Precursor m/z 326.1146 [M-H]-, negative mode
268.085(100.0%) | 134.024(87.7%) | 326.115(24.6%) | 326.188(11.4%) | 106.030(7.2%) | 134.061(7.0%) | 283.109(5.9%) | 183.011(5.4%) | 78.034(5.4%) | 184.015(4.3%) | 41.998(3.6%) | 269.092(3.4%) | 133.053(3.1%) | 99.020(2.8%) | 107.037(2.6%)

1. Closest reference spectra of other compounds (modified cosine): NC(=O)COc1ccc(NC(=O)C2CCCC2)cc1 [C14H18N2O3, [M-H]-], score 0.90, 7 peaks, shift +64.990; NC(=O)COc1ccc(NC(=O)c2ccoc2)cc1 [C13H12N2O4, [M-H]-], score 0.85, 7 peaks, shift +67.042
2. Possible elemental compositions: C17H17N3O4 (-0.1 ppm), C15H19F2N3OS (+0.6 ppm), C12H18ClN7O2 (+2.5 ppm), C10H23ClN5O3P (-2.5 ppm), C18H18FN3S (+4.1 ppm); 25 CHNOPSFCl formulas within 5 ppm
3. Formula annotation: C17H17N3O4
4. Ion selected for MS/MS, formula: C17H16N3O4-
5. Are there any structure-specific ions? 41.998 = cyanate
6. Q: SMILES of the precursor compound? NC(=O)COc1ccc(NC(=O)c2cc(C3CC3)[nH]c(=O)c2)cc1
7. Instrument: Orbitrap ID-X
8. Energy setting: merged NCE 20/30/45/60
